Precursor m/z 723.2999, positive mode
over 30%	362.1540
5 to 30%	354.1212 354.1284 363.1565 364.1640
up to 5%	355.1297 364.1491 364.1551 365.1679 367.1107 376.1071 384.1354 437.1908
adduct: [2M+H]+
formula: C18H23N3O3S
rdbe: 9
instrument: Bruker timsTOF Pro 2
collision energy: 20 eV
ccs: 262.9
